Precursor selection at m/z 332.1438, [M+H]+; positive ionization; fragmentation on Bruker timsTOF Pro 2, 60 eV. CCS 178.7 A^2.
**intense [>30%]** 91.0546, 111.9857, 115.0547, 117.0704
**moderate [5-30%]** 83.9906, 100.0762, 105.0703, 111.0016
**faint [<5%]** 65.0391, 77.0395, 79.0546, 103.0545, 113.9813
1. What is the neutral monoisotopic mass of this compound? 331.1354
2. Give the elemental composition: C17H21N3O2S
3. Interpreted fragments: 117.0704 C9H9+; 115.0547 C9H7+; 111.9857 C4H2NOS+; 111.0016 C4H3N2S+; 91.0546 C7H7+
4. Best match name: N-[1-(morpholin-4-yl)-3-phenylpropan-2-yl]-1,3-thiazole-4-carboxamide
5. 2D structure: O=C(NC(Cc1ccccc1)CN1CCOCC1)c1cscn1
